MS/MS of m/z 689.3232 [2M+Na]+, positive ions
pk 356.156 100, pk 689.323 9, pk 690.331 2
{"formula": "C15H22F3N3O2", "instrument": "Bruker timsTOF Pro 2", "collision_energy": "20 eV", "ccs": "267.2"}
